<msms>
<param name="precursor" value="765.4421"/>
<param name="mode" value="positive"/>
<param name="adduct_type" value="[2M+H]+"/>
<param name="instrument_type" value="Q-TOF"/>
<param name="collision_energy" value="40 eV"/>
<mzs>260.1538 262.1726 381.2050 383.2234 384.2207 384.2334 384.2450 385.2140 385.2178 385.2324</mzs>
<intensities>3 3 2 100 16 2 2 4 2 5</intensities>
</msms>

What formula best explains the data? C22H27FN4O. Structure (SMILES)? C1c2c(cnn2-c2ccccc2F)CN(C(=O)C2CC23CCNC3)CC1(C)C.
